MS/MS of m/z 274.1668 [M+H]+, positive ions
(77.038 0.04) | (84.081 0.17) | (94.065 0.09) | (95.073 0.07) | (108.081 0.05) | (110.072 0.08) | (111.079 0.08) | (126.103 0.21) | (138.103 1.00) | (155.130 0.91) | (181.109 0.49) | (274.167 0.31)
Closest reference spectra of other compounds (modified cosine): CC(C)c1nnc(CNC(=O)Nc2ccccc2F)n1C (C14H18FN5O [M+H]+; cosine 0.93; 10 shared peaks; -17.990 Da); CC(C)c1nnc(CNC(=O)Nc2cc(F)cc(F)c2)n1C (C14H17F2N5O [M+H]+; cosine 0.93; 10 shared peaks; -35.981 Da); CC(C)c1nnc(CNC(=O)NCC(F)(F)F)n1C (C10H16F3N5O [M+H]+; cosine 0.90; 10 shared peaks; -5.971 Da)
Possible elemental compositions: C14H19N5O (+2.1 ppm), C14H27NS2 (+3.8 ppm), C12H24N3O2P (-4.0 ppm), C8H21F2N5O3 (-6.3 ppm); 9 CHNOPSFCl formulas within 10 ppm
State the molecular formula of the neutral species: C14H19N5O
Fragment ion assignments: 181.109 C8H13N4O+, 155.130 C7H15N4+, 138.103 C7H12N3+, 126.103 C6H12N3+, 94.065 C6H8N+
Class-specific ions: 77.038 = phenyl
Identity: 3-{[4-methyl-5-(propan-2-yl)-4H-1,2,4-triazol-3-yl]methyl}-1-phenylurea
Any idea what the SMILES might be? CC(C)c1nnc(CNC(=O)Nc2ccccc2)n1C
Instrument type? Bruker timsTOF Pro 2
CE: 20/40/60 eV combined
CCS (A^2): 168.7
